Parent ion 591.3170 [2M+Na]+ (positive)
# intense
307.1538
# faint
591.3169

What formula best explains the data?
C16H20N4O
Parent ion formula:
C32H40N8NaO2+
Which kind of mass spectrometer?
Bruker timsTOF Pro 2
Energy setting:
stepped 20/40/60 eV
CCS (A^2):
248.8
